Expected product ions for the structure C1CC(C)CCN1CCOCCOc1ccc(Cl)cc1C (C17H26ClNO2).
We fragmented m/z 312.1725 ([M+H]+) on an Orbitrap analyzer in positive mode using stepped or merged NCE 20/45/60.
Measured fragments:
[312.1722,100]  [126.1273,63]  [84.0804,23]  [58.0648,16]  [98.0960,10]  [112.1117,10]  [69.0695,8]  [55.0539,8]  [56.0492,8]  [146.0960,4]
